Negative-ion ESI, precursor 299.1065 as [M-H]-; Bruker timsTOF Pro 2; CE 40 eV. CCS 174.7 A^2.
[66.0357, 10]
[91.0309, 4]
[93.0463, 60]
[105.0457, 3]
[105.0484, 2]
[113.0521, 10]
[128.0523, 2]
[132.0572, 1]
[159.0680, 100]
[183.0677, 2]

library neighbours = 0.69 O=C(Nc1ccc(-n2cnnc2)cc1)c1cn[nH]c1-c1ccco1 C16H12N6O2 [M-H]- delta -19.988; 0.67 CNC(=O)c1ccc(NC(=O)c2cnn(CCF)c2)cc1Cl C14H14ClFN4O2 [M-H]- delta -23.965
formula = C14H13FN6O
fragments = 159.0680 C8H7N4-; 113.0521 C5H6FN2-; 93.0463 C5H5N2-
smiles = N(C(=O)c1cnn(CCF)c1)c1ccc(-n2nccn2)cc1
